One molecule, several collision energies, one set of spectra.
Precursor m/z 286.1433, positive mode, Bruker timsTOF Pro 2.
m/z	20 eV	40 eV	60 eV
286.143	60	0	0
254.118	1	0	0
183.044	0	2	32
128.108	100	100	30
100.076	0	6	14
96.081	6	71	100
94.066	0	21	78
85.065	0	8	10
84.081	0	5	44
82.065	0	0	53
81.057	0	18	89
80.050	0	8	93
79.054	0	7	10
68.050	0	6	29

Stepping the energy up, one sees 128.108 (C7H14NO+) lose its lead to 96.081 (C6H10N+).
{"adduct": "[M+H]+", "fragments": "183.044 C7H8ClN4+; 128.108 C7H14NO+; 100.076 C5H10NO+; 96.081 C6H10N+; 94.066 C6H8N+; 85.065 C5H9O+; 84.081 C5H10N+; 82.065 C5H8N+", "formula": "C12H20ClN5O", "smiles": "Nc1ncnc(N(C)CC2CC(OC)CN2C)c1Cl"}
